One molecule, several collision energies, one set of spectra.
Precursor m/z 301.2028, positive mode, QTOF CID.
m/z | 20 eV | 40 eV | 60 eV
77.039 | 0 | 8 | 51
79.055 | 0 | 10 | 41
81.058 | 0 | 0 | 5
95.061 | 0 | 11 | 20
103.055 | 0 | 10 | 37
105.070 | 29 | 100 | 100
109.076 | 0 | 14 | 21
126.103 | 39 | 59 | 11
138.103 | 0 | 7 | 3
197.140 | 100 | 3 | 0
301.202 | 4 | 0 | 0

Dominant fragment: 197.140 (C9H17N4O+) at low energy, 105.070 (C8H9+) at high energy.
ADDUCT: [M+H]+
FRAGMENTS: 197.140 C9H17N4O+, 126.103 C6H12N3+, 109.076 C6H9N2+, 105.070 C8H9+, 103.055 C8H7+, 95.061 C5H7N2+, 79.055 C6H7+, 77.039 C6H5+
FORMULA: C17H24N4O
NAME: 2-[methyl(1-phenylethyl)amino]-N-(1,3,5-trimethyl-1H-pyrazol-4-yl)acetamide
SMILES: Cc1nn(C)c(C)c1NC(=O)CN(C)C(C)c1ccccc1
